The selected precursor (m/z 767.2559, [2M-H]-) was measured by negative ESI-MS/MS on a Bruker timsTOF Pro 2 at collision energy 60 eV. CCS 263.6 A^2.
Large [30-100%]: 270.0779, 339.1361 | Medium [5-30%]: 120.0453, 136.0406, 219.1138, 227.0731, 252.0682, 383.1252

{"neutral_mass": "384.1321", "formula": "C20H20N2O6", "smiles": "NC(=O)c1ccccc1OCc1cccc(C(=O)N2CCOCC2C(=O)O)c1", "name": "4-{3-[(2-carbamoylphenoxy)methyl]benzoyl}morpholine-3-carboxylic acid"}
